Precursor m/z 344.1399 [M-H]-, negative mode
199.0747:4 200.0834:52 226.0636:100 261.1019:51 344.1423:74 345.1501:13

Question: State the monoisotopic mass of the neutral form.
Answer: 345.1477
Question: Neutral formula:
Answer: C21H19N3O2
Question: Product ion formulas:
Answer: 226.0636 C12H8N3O2-; 200.0834 C11H10N3O-
Question: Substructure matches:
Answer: amide, benzene ring, pyrimidine
Question: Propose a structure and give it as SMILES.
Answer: Cc1cc(=O)[nH]c(-c2cccc(NC(=O)c3ccc4c(c3)CCC4)c2)n1
Question: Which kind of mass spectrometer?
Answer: Bruker timsTOF Pro 2
Question: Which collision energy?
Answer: 40 eV
Question: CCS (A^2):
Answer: 189.9
